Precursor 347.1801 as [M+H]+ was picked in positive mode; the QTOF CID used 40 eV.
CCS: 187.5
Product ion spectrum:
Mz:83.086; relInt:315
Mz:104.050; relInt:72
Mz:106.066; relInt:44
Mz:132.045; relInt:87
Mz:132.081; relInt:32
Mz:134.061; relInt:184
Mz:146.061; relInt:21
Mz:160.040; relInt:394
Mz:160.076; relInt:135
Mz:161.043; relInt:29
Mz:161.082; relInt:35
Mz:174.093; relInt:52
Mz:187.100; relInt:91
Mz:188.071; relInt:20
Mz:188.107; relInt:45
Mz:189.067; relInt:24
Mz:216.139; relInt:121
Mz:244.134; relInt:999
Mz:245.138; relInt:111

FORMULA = C19H26N2O2S
SMILES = C=CC(C)(CC)C(=O)Nc1cccc(C(=O)N2CCSCC2)c1C
NAME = 2-ethyl-2-methyl-N-[2-methyl-3-(thiomorpholine-4-carbonyl)phenyl]but-3-enamide
